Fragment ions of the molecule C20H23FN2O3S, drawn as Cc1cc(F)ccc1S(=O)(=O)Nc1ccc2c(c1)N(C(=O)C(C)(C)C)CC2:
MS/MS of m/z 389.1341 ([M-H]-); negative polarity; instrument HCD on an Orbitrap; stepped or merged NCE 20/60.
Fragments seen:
abundant, over 30%: 303.0596 389.1336
less abundant, 5 to 30%: 154.9963 173.0068 277.0566 304.0674
low abundance, up to 5%: 216.1257 217.1335 240.1057 292.0439
